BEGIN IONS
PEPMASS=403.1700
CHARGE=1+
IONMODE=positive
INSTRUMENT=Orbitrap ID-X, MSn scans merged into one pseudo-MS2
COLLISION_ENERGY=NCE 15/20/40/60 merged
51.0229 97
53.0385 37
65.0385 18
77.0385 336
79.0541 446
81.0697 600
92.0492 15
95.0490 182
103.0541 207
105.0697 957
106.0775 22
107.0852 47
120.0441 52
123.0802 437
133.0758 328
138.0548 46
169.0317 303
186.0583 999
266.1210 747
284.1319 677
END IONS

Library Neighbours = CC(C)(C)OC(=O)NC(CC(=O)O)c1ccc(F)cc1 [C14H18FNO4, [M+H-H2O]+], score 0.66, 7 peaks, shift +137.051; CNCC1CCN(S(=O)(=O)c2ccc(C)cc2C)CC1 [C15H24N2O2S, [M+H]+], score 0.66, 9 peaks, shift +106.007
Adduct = [M+H]+
Candidate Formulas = C12H28FN6O4PS (+3.2 ppm), C21H26N2O4S (+3.5 ppm), C16H32FO6PS (-3.5 ppm), C19H28F2N2OS2 (+4.0 ppm); 67 CHNOPSFCl formulas within 5 ppm
Formula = C21H26N2O4S
Fragments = 284.1319 C14H22NO3S+, 266.1210 C14H20NO2S+, 186.0583 C8H12NO2S+, 169.0317 C8H9O2S+, 105.0697 C8H9+, 81.0697 C6H9+, 79.0541 C6H7+, 77.0385 C6H5+
Smiles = Cc1ccc(C)c(S(=O)(=O)NC2CCCC(OC(=O)Nc3ccccc3)C2)c1
